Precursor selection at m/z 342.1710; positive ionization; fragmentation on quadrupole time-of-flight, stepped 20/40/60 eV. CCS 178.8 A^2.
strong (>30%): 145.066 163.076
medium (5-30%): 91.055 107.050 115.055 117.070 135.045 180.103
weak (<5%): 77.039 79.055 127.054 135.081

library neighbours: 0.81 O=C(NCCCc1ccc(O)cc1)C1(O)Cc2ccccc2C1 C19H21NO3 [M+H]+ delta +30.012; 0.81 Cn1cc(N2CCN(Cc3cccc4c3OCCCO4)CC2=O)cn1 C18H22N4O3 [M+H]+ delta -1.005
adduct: [M+H]+
candidate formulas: C20H23NO4 (+3.0 ppm), C17H25ClFN3O (-9.7 ppm), C13H28NO7P (+9.9 ppm); 40 CHNOPSFCl formulas within 10 ppm
formula: C20H23NO4
fragments: 180.103 C10H14NO2+; 163.076 C10H11O2+; 145.066 C10H9O+; 135.045 C8H7O2+; 117.070 C9H9+; 115.055 C9H7+; 107.050 C7H7O+; 91.055 C7H7+
diagnostic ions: 91.055 = benzyl/tropylium; 77.039 = phenyl
smiles: c1cc(CNC2(CO)CCOc3ccccc32)c2c(c1)OCCCO2
name: (4-{[(3,4-dihydro-2H-1,5-benzodioxepin-6-yl)methyl]amino}-3,4-dihydro-2H-1-benzopyran-4-yl)methanol
